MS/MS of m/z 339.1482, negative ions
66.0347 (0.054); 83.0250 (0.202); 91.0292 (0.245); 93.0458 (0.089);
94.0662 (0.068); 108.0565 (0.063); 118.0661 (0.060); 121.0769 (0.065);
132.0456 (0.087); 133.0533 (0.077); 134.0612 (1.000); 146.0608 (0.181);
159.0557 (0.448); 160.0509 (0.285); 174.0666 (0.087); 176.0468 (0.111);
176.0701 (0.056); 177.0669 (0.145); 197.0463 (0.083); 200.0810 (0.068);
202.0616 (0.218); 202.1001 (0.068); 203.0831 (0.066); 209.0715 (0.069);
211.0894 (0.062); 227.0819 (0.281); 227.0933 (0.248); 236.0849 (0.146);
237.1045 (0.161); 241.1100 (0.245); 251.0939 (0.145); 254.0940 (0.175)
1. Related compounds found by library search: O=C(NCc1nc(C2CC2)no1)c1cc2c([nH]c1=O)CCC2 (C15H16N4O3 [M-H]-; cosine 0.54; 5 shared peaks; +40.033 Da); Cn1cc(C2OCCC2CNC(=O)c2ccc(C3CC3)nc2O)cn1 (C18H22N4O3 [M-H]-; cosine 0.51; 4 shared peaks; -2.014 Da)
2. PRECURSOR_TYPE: [M-H]-
3. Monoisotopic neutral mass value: 340.1535
4. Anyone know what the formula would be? C18H20N4O3
5. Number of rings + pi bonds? 11
6. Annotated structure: Cc1nnc(C23CCC2CCN3C(=O)c2ccc(C3CC3)nc2O)o1
7. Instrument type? Bruker timsTOF Pro 2
8. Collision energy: 60 eV
9. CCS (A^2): 187.8
